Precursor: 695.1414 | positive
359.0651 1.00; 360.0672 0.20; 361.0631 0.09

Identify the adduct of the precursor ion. [2M+Na]+. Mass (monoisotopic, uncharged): 336.0755. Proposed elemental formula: C13H15F3N2O3S. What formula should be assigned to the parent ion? C26H30F6N4NaO6S2+. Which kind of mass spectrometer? Bruker timsTOF Pro 2. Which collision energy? 20/40/60 eV combined. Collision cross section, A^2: 235.9.
